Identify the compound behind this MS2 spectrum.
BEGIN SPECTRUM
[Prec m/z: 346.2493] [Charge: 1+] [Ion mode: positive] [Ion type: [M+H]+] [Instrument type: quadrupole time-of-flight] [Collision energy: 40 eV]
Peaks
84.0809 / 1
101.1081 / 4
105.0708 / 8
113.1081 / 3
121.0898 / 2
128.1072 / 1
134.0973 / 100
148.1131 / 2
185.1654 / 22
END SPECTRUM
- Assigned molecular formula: C20H31N3O2
- What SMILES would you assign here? Cc1cccc(C)c1NCC(=O)N1CCCN(C2CCOCC2)CC1
